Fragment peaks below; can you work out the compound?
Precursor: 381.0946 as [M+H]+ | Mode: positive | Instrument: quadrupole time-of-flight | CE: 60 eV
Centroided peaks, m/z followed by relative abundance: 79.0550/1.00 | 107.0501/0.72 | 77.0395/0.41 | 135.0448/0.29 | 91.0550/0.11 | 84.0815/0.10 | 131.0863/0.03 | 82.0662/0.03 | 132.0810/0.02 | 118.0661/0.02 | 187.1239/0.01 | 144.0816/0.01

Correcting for [M+H]+, the parent compound comes out at 381.0946 - 1.0073 = 380.0873 Da.
175 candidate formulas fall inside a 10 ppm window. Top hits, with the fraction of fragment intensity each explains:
C17H12N6O5 +1.1 ppm, 100%
C18H16N6S2 -1.2 ppm, 100%
C11H18Cl2N8O3 -1.5 ppm, 100%
C17H20N2O4S2 +2.3 ppm, 100%
The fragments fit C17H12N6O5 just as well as C17H20N2O4S2, but the true formula is C17H20N2O4S2 (+2.3 ppm, RDBE 9).
MS2 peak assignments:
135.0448 C8H7O2+, loss of C9H14N2O2S2
131.0863 C10H11+, loss of C7H10N2O4S2
107.0501 C7H7O+, loss of C10H14N2O3S2
91.0550 C7H7+, loss of C10H14N2O4S2; benzyl/tropylium
84.0815 C5H10N+, loss of C12H11NO4S2; tetrahydropyridinium (piperidine type)
79.0550 C6H7+, loss of C11H14N2O4S2
77.0395 C6H5+, loss of C11H16N2O4S2; phenyl
Fragmentation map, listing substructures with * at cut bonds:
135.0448 *C(C(=O)O)c1ccccc1
91.0550 *C(*)c1ccccc1
84.0815 *C1CCN(*)CC1
79.0550 *c1ccccc1
Confirmed: O=C(O)C(c1ccccc1)N1CCC(NS(=O)(=O)c2cccs2)CC1 (C17H20N2O4S2).
